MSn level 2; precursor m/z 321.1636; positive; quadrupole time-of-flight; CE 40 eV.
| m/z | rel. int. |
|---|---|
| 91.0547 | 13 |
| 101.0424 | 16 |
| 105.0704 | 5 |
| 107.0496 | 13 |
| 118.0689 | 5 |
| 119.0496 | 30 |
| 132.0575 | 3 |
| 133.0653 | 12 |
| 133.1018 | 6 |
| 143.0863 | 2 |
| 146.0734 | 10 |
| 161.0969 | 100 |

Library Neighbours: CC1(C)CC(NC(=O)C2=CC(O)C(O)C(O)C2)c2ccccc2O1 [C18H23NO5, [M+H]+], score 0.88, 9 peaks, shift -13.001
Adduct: [M+H]+
Candidate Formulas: C17H24N2O2S (+1.5 ppm), C14H22F6O (-3.6 ppm), C14H26Cl2N4 (+9.0 ppm), C13H20N8S (+9.9 ppm); 35 CHNOPSFCl formulas within 10 ppm
Formula: C17H24N2O2S
Fragments: 161.0969 C11H13O+, 146.0734 C10H10O+, 133.1018 C10H13+, 133.0653 C9H9O+, 119.0496 C8H7O+, 107.0496 C7H7O+, 101.0424 C5H9S+, 91.0547 C7H7+
Diagnostic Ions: 91.0547 = benzyl/tropylium
Smiles: CC1(C)CC(NC(=O)NC2CCSCC2)c2ccccc2O1
Name: 3-(2,2-dimethyl-3,4-dihydro-2H-1-benzopyran-4-yl)-1-(thian-4-yl)urea
